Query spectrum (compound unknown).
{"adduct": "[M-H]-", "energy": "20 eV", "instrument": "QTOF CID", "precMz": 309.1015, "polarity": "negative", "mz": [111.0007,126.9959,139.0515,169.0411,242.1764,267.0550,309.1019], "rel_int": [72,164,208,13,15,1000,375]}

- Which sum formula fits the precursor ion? C15H18ClN2O3-
- Key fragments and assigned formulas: 267.0550 C12H12ClN2O3-; 139.0515 C6H7N2O2-; 126.9959 C6H4ClO-; 111.0007 C6H4Cl-
- Formula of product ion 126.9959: C6H4ClO-
- Proposed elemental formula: C15H19ClN2O3
- Rings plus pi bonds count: 7
- Best-matching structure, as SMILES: CCCOc1ccc(Cl)cc1C(=O)NCC1CCC(=O)N1
